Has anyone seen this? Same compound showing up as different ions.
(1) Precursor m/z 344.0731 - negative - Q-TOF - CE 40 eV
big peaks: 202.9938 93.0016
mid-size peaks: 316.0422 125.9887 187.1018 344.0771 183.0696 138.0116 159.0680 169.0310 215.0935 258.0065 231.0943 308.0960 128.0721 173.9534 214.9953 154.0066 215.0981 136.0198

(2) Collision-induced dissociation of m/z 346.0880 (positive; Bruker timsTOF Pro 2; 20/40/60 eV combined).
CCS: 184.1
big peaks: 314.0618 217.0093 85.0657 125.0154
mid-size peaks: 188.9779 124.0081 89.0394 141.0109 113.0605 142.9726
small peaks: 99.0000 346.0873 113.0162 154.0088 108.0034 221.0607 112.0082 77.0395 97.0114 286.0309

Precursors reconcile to 345.0804 from 344.0731 as [M-H]-, 345.0807 from 346.0880 as [M+H]+.
1. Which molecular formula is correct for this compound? C15H20ClNO4S
2. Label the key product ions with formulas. from the [M-H]- precursor, 316.0422 C13H15ClNO4S-; 202.9938 C8H8ClO2S-; 187.1018 C12H13NO-; 138.0116 C7H5ClN-; 93.0016 C2H5O2S-
3. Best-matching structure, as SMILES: CCS(=O)(=O)c1cc(Cl)cc(CNC(=O)C2(OC)CCC2)c1
